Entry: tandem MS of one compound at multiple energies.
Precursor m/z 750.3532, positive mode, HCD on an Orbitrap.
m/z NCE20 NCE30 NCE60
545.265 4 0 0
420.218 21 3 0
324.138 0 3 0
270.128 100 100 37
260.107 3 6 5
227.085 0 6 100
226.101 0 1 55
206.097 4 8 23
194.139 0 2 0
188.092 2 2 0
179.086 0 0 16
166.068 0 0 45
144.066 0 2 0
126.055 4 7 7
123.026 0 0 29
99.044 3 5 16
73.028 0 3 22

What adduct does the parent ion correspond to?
[M+H]+
Candidate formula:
C39H51N5O8S
Predicted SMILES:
O=C(CCCCC1SCC2NC(=O)NC21)NCCOCCOCCOCCOCCC(=O)NCCC(=O)N1Cc2ccccc2C#Cc2ccccc21
Compound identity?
DBCO-PEG4-Biotin
